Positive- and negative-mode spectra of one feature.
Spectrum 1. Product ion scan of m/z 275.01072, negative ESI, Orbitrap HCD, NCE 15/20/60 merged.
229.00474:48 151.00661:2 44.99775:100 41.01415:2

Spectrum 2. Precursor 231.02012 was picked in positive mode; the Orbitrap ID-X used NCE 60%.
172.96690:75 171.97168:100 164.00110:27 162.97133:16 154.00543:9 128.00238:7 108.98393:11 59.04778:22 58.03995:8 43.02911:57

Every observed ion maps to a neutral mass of 230.0125 from 275.01072 as [M+HCOO]-, 230.0128 from 231.02012 as [M+H]+.
What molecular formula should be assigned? C8H8Cl2N4
Top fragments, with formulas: from the [M+HCOO]- precursor, 229.00474 C8H7Cl2N4-
Can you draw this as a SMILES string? NC(N)=NN=Cc1cccc(Cl)c1Cl
